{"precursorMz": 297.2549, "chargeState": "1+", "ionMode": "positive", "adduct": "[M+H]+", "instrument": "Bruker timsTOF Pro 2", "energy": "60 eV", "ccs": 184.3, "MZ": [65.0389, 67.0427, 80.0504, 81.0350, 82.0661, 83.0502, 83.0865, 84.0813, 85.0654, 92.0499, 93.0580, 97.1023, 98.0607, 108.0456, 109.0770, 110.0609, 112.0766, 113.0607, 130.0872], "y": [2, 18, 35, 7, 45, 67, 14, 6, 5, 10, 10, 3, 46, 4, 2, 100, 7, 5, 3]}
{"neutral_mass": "296.2464", "precursor_ion": "C17H33N2O2+", "fragments": "110.0609 C6H8NO+, 98.0607 C5H8NO+, 83.0502 C5H7O+", "formula": "C17H32N2O2", "rdbe": "3", "groups": "amide; methoxy; secondary amine; pyrrolidine", "smiles": "COCC1(C(=O)NC2CC(C)(C)CC(C)(C)C2)CCNC1"}
